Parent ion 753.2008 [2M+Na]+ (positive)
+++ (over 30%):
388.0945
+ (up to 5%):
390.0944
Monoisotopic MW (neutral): 365.1045. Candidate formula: C16H19N3O5S. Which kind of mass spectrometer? Bruker timsTOF Pro 2. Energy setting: 40 eV. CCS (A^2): 269.8.
